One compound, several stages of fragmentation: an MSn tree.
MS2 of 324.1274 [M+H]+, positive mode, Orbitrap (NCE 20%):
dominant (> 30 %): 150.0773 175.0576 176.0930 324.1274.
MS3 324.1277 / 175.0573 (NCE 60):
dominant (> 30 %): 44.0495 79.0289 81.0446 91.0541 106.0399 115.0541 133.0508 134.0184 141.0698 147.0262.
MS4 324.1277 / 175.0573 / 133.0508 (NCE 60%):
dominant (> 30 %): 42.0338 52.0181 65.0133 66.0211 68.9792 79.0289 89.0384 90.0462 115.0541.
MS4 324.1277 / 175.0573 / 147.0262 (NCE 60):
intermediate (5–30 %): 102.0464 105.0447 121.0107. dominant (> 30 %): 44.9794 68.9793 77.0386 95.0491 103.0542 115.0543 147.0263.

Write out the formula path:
C17H18N5S+, minus C6H7N5 gives C11H11S+, minus C2H4 gives C9H7S+
From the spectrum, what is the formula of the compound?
C17H17N5S
Tentative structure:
CC(Cc1csc2ccccc12)Nc1ncnc2c1ncn2C
